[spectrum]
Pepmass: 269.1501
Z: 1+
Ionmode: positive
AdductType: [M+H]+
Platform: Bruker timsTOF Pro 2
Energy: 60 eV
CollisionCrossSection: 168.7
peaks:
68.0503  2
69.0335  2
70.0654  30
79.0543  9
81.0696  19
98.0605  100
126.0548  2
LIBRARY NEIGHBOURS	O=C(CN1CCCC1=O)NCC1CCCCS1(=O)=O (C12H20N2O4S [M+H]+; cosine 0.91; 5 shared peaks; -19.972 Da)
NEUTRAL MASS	268.1423
FORMULA	C13H20N2O4
SMILES	O=C(CN1CCCC1=O)NC1CCC(C(=O)O)CC1
